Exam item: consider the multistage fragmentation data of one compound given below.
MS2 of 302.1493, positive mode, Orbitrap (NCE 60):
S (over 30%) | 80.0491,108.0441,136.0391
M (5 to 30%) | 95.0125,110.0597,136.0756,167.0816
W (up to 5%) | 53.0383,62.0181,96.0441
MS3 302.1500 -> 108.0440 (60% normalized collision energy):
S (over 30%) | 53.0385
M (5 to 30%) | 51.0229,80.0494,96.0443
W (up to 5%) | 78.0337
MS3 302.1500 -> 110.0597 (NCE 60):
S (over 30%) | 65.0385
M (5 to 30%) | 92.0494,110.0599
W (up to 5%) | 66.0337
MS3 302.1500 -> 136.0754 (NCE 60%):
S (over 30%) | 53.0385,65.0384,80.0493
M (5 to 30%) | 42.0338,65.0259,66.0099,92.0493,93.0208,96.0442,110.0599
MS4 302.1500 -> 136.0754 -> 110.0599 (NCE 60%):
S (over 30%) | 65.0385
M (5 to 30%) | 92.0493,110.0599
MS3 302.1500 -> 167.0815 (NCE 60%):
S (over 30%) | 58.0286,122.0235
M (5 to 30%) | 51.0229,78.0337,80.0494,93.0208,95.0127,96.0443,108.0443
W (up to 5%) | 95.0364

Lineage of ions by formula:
C16H20N3O3+ -(C10H14N2O2)-> C6H6NO+
C16H20N3O3+ -(C10H12N2O2)-> C6H8NO+
C16H20N3O3+ -(C8H10N2O2)-> C8H10NO+ -(C2H2)-> C6H8NO+
C16H20N3O3+ -(C8H9NO)-> C8H11N2O2+
adduct: [M+H]+
formula: C16H19N3O3
smiles: CCOc1ncccc1CN(C)C(=O)c1ccc(OC)nc1
name: N-[(2-ETHOXYPYRIDIN-3-YL)METHYL]-6-METHOXY-N-METHYLPYRIDINE-3-CARBOXAMIDE
